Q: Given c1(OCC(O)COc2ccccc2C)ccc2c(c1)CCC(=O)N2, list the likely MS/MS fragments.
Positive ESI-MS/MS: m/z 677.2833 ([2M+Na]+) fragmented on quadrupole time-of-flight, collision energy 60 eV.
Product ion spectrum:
strong (>30%): 155.0937 302.1365 302.1419 350.1348
medium (5-30%): 186.0543
Collision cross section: 257.7
